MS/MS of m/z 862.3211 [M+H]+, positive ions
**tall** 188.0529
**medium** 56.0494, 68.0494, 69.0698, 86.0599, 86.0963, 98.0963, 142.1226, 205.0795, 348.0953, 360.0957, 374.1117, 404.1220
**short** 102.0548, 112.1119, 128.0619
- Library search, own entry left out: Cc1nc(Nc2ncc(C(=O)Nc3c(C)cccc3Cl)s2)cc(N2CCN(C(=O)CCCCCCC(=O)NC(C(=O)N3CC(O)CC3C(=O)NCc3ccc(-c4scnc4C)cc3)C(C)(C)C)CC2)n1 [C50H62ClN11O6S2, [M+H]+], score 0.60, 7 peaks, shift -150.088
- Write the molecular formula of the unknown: C43H46F3N7O7S
- Fragment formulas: 404.1220 C20H17F3N3O3+; 360.0957 C18H13F3N3O2+; 348.0953 C17H13F3N3O2+
- Canonical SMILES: Cc1ncsc1-c1ccc(CNC(=O)C2CC(O)CN2C(=O)C(NC(=O)COCCOc2ccc(-c3cc(Nc4ccc(OC(F)(F)F)cc4)ncn3)cc2)C(C)(C)C)cc1
- MS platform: Orbitrap ID-X
- Collision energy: NCE 60
